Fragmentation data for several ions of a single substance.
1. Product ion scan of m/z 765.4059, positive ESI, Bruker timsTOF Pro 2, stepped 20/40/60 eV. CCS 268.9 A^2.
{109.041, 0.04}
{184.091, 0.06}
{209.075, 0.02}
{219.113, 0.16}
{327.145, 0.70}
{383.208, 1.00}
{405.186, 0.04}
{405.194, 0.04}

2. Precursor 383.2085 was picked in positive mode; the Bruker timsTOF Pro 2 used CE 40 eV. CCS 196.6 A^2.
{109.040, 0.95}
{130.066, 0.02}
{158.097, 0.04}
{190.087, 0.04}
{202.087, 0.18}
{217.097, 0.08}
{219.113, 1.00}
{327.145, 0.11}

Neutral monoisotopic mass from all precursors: 382.1993 from 765.4059 as [2M+H]+, 382.2012 from 383.2085 as [M+H]+.
Determine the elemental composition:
C21H26N4O3
Annotated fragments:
from the [2M+H]+ precursor, 383.208 C21H27N4O3+, 327.145 C17H19N4O3+, 219.113 C12H15N2O2+, 109.041 C5H5N2O+
Predicted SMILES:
c12cccc(N3CCOC3=O)c1CCN(C(=O)c1cc(C)n(C(C)(C)C)n1)C2
